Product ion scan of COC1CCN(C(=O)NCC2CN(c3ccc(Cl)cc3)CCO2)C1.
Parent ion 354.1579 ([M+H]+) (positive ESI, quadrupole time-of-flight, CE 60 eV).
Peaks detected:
(70.029 23) = C3H4NO+
(100.040 100) = C4H6NO2+
(118.065 18) = C8H8N+
(130.065 17) = C9H8N+
(138.011 45) = C7H5ClN+
(140.026 40) = C7H7ClN+
(154.042 17) = C8H9ClN+
(208.053 45) = C11H11ClNO+
